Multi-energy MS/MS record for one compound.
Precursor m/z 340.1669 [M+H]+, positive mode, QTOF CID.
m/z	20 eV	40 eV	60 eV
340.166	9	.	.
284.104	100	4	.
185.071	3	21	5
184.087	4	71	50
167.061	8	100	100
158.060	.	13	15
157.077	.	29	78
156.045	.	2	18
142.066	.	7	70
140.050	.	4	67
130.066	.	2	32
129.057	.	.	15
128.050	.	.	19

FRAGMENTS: 284.104 C15H14N3O3+, 184.087 C11H10N3+, 142.066 C10H8N+, 140.050 C10H6N+, 130.066 C9H8N+, 129.057 C9H7N+, 128.050 C9H6N+
FORMULA: C19H21N3O3
SMILES: CC(C)(C)OC(=O)CCc1nc(Cc2cccc3cccnc23)no1
